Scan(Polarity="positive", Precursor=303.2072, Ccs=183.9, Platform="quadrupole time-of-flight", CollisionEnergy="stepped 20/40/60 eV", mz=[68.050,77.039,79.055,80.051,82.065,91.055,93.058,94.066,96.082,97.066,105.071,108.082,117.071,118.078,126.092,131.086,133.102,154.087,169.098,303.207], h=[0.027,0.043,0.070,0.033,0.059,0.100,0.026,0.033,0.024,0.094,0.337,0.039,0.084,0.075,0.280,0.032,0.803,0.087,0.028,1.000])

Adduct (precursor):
[M+H]+
Possible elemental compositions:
C11H26N8S (-0.6 ppm), C18H26N2O2 (+1.6 ppm), C15H27FN2O3 (-2.1 ppm); 11 CHNOPSFCl formulas within 10 ppm
What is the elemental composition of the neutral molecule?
C18H26N2O2
Calculated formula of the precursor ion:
C18H27N2O2+
Diagnostic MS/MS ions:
91.055 = benzyl/tropylium; 77.039 = phenyl
Top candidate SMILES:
CC(C)c1ccc(CNC(=O)C23CCOCC2CNC3)cc1
Name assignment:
rac-(3aR,7aR)-N-{[4-(propan-2-yl)phenyl]methyl}-octahydropyrano[3,4-c]pyrrole-7a-carboxamide
